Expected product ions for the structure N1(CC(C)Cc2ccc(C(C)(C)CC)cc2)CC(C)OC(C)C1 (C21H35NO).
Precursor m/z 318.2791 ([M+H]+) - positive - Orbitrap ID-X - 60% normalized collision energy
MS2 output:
41.038=16 (C3H5+) / 43.054=19 (C3H7+) / 56.049=5 (C3H6N+) / 59.049=4 (C3H7O+) / 70.065=9 (C4H8N+) / 71.085=25 (C5H11+) / 72.081=5 (C4H10N+) / 91.054=21 (C7H7+) / 98.096=51 (C6H12N+) / 105.070=100 / 116.107=15 (C6H14NO+) / 117.070=9 (C9H9+) / 119.085=25 (C9H11+) / 130.123=23 (C7H16NO+) / 131.086=5 (C10H11+) / 132.093=52 (C10H12+) / 133.101=12 (C10H13+) / 146.109=6 (C11H14+) / 159.117=4 (C12H15+) / 161.133=67 (C12H17+)
